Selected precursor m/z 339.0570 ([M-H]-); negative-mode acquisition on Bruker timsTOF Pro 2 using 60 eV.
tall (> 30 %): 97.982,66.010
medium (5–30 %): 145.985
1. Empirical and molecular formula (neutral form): C11H15F3N4OS2
2. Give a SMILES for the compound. CSc1nsc(NC(=O)NC2CCCC(C(F)(F)F)C2)n1
3. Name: 3-[3-(methylsulfanyl)-1,2,4-thiadiazol-5-yl]-1-[3-(trifluoromethyl)cyclohexyl]urea
